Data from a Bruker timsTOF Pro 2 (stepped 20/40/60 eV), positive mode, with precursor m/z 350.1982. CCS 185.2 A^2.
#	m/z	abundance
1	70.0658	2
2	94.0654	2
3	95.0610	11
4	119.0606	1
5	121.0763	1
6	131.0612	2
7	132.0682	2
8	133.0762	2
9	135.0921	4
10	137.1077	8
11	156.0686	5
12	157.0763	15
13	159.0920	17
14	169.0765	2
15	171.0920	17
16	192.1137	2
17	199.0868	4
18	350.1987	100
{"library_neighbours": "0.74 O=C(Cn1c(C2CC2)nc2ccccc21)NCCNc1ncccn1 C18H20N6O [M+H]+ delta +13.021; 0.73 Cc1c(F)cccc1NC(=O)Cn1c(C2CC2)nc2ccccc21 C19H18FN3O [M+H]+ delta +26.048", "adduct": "[M+H]+", "candidate_formulas": "C17H24FN5O2 (-1.4 ppm), C20H23N5O (+1.9 ppm), C15H29FN3O3P (-6.1 ppm), C13H28N5O4P (+8.7 ppm); 29 CHNOPSFCl formulas within 10 ppm", "formula": "C20H23N5O", "precursor_ion": "C20H24N5O+", "fragments": "171.0920 C11H11N2+; 159.0920 C10H11N2+; 157.0763 C10H9N2+; 137.1077 C8H13N2+; 95.0610 C5H7N2+", "diagnostic_ions": "70.0658 = pyrrolinium (proline/pyrrolidine immonium)", "groups": "amide, benzene ring, pyrrolidine, imidazole, pyrazole", "smiles": "C1CCN(C(=O)Cn2c(C3CC3)nc3ccccc32)C1c1cnn(C)c1"}
